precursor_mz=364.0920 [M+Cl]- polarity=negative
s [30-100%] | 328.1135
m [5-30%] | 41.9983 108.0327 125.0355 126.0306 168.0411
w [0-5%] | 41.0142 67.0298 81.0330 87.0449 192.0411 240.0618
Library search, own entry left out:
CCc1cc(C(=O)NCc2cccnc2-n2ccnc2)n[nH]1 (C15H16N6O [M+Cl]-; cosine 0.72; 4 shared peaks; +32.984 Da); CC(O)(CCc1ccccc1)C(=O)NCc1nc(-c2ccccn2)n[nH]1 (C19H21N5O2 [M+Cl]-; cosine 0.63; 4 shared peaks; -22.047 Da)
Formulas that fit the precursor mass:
C13H19N3O7 (+0.9 ppm), C22H16FNO (+3.1 ppm), C14H15N7O3 (-3.2 ppm); 25 CHNOPSFCl formulas within 5 ppm
Chemical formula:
C13H19N3O7
Give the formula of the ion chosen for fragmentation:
C13H19ClN3O7-
Best-matching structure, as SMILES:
O(CC1OC(n2ccc(NO)nc2=O)C(O)C1O)C(=O)C(C)C
Instrument:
Orbitrap ID-X, MSn scans merged into one pseudo-MS2
Which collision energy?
NCE 15/20/40/60 merged
